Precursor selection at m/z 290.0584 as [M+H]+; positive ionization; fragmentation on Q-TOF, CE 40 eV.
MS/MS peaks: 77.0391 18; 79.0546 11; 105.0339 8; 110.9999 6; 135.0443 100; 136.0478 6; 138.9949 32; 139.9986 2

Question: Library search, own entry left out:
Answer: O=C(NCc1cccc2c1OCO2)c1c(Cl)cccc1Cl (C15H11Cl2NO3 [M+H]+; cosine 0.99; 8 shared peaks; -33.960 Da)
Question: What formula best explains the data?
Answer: C15H12ClNO3
Question: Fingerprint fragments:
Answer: 105.0339 = benzoyl; 77.0391 = phenyl
Question: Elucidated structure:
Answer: O=C(NCc1cccc2c1OCO2)c1ccccc1Cl
